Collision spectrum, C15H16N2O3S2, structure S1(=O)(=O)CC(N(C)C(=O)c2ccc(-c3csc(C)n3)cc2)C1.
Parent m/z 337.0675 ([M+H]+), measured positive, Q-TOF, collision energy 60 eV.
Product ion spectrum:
'174.0381': 100,
'133.0113': 31,
'89.0395': 31,
'134.0193': 22,
'202.0330': 14,
'173.0297': 12,
'159.0144': 11,
'147.0268': 8
CCS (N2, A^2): 175.7
